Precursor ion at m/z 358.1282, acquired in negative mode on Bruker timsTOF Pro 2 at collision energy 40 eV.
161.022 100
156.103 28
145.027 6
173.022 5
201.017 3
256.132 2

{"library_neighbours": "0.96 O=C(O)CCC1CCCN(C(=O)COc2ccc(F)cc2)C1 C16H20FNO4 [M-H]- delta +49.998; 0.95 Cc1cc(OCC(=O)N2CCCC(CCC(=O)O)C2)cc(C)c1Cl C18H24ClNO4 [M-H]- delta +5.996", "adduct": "[M-H]-", "candidate_formulas": "C13H22FN7S2 (-2.1 ppm), C17H20F3NO4 (+2.9 ppm), C12H21ClF3N5O2 (+5.3 ppm); 71 CHNOPSFCl formulas within 10 ppm", "formula": "C17H20F3NO4", "smiles": "O=C(O)CCC1CCCN(C(=O)COc2cccc(C(F)(F)F)c2)C1"}
